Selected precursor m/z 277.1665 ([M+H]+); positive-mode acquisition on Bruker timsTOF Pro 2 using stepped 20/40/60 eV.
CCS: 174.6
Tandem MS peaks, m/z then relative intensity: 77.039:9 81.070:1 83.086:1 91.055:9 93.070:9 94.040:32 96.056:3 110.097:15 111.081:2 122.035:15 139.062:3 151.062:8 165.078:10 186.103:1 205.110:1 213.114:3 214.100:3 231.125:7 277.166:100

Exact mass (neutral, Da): 276.1586
Precursor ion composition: C14H21N4O2+
Formula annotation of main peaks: 165.078 C7H9N4O+, 151.062 C6H7N4O+, 122.035 C5H4N3O+, 110.097 C7H12N+, 94.040 C4H4N3+, 93.070 C7H9+, 91.055 C7H7+, 77.039 C6H5+
Q: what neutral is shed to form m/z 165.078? C7H12O
Give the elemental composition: C14H20N4O2
Top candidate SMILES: CCOC1CC(NC(=O)c2nccnc2N)C12CCC2
